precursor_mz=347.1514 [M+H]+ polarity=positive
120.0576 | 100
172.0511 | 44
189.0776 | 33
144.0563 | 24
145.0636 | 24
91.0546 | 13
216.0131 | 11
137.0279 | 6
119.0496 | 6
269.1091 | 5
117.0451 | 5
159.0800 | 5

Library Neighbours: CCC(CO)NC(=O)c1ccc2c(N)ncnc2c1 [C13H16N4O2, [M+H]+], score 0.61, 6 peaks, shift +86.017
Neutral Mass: 346.1430
Candidate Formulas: C9H21ClF2N8O2 (-0.8 ppm), C20H18N4O2 (+3.3 ppm), C12H19F5N4O2 (+3.8 ppm), C17H19F5N2 (-7.8 ppm), C12H26O11 (-9.8 ppm); 70 CHNOPSFCl formulas within 10 ppm
Formula: C20H18N4O2
Precursor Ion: C20H19N4O2+
Diagnostic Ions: 91.0546 = benzyl/tropylium
Smiles: C#CCOc1ccc(CCNC(=O)c2cccc(-n3cncn3)c2)cc1
Instrument: Bruker timsTOF Pro 2
Collision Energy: 40 eV
Ccs: 177.0
